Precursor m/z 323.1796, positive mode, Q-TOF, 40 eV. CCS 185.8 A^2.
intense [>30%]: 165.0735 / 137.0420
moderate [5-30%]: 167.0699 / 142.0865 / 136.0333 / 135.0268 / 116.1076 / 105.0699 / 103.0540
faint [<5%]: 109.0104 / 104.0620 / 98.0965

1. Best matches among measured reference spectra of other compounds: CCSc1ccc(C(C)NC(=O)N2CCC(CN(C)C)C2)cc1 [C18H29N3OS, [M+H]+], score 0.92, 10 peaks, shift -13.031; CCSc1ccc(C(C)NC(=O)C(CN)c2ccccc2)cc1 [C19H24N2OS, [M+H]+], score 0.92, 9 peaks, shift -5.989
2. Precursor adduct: [M+H]+
3. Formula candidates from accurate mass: C12H21F3N6O (-1.8 ppm), C17H26N2O2S (+2.6 ppm), C12H24F2N6S (-8.7 ppm); 29 CHNOPSFCl formulas within 10 ppm
4. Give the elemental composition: C17H26N2O2S
5. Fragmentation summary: 165.0735 C10H13S+; 137.0420 C8H9S+; 135.0268 C8H7S+
6. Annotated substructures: alcohol, urea, thioether, benzene ring, piperidine
7. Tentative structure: CCSc1ccc(C(C)NC(=O)N2CCC(CO)CC2)cc1
